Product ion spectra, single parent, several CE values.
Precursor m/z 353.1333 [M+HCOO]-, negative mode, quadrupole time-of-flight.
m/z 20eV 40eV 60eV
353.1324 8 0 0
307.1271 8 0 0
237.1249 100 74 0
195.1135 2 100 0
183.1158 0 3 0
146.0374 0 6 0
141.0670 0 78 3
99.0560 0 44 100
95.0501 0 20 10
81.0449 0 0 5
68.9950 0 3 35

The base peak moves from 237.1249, C12H17N2O3-, at the lowest energy to 99.0560, C4H7N2O-, at the highest.
Identify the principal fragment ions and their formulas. 237.1249 C12H17N2O3-, 195.1135 C10H15N2O2-, 141.0670 C6H9N2O2-, 99.0560 C4H7N2O-, 95.0501 C6H7O-, 68.9950 CF3-. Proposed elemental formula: C13H19F3N2O3. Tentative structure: CC(=O)N1CC(C(=O)N2CCCC(O)(C(F)(F)F)CC2)C1. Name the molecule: 1-{3-[4-hydroxy-4-(trifluoromethyl)azepane-1-carbonyl]azetidin-1-yl}ethan-1-one.
